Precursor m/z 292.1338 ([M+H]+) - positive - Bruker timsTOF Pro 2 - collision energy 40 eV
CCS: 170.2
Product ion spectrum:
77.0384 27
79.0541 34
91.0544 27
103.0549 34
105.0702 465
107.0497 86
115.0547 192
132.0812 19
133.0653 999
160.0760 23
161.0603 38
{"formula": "C19H17NO2", "smiles": "O=C(NCC#Cc1ccccc1)C1COc2ccccc2C1"}
